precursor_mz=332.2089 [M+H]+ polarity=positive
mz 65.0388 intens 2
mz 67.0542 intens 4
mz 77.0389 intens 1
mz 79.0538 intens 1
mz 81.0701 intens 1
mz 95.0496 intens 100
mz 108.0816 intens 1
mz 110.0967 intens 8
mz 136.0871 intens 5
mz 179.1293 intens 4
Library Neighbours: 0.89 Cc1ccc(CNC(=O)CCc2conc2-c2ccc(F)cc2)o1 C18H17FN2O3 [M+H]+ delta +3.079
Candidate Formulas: C12H28F3N5S (-0.4 ppm), C17H25N5O2 (+2.4 ppm), C15H30N3O3P (-2.6 ppm); 17 CHNOPSFCl formulas within 10 ppm
Formula: C17H25N5O2
Fragments: 136.0871 C7H10N3+, 110.0967 C7H12N+, 95.0496 C6H7O+
Groups: amide; tertiary amine; piperidine; furan
Smiles: Cc1ccc(CN(C)C(=O)CN2CCCC(Cn3cncn3)C2)o1
Instrument: Bruker timsTOF Pro 2
Collision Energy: 60 eV
Ccs: 179.7
